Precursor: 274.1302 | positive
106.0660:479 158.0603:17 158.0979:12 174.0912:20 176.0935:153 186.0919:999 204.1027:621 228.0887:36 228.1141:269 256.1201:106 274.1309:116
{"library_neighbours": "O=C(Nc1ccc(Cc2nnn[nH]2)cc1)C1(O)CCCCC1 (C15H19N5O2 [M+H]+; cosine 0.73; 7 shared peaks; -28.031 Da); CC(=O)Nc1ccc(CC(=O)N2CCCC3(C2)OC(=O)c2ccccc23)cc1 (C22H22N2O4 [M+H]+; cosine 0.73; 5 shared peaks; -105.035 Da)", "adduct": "[M+H]+", "formula": "C13H15N5O2", "fragments": "256.1201 C13H14N5O+, 228.0887 C11H10N5O+, 204.1027 C12H14NO2+, 186.0919 C12H12NO+, 176.0935 C8H10N5+, 106.0660 C7H8N+", "smiles": "O=C(Nc1ccc(Cc2nnn[nH]2)cc1)C1(O)CCC1", "instrument": "Bruker timsTOF Pro 2", "collision_energy": "20 eV", "ccs": "170.9"}
